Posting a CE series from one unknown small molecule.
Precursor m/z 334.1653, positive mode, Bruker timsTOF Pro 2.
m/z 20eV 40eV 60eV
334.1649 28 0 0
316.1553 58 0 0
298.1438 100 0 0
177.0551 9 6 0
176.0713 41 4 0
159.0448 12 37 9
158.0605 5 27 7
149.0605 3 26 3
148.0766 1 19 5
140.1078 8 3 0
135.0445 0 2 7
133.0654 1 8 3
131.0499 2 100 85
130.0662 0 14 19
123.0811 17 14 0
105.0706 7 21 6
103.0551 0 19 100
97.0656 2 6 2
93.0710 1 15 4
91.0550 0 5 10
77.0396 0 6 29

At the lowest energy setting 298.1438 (C18H20NO3+) is the base peak; at the highest, 103.0551 (C8H7+) is.
{"adduct": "[M+H]+", "fragments": "316.1553 C18H22NO4+; 298.1438 C18H20NO3+; 176.0713 C10H10NO2+; 159.0448 C10H7O2+; 158.0605 C10H8NO+; 149.0605 C9H9O2+; 148.0766 C9H10NO+; 131.0499 C9H7O+", "formula": "C18H23NO5", "smiles": "O=C(CCc1ccccc1C(=O)O)NC1CC(O)C12CCOCC2"}
